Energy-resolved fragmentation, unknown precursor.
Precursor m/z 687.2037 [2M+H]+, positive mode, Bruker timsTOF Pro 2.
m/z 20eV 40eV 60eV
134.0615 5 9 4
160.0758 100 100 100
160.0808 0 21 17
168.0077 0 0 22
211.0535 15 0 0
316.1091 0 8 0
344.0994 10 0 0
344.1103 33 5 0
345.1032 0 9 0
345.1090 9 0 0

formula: C17H14FN3O4
smiles: CC(NC(=O)c1ccc([N+](=O)[O-])cc1F)c1ccc2c(c1)CC(=O)N2
